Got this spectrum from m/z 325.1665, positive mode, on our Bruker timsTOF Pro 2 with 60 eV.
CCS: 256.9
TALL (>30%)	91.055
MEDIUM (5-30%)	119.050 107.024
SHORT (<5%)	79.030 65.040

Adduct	[M+H]+
Formula	C18H20N4O2
Fragments	119.050 C8H7O+; 107.024 C5H3N2O+; 91.055 C7H7+
Smiles	Cc1ccccc1C(=O)NC1CCN(C(=O)c2cncnc2)CC1
Name	2-methyl-N-[1-(pyrimidine-5-carbonyl)piperidin-4-yl]benzamide
